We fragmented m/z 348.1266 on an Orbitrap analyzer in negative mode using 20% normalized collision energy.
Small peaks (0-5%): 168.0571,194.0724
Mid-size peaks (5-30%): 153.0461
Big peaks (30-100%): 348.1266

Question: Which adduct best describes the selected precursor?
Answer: [M-H]-
Question: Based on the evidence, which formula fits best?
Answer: C16H17F2N5O2
Question: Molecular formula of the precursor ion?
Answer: C16H16F2N5O2-
Question: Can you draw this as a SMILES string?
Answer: Cc1cc(C(=O)N2CCN(c3nc(C)c(F)c(=O)[nH]3)CC2)ncc1F
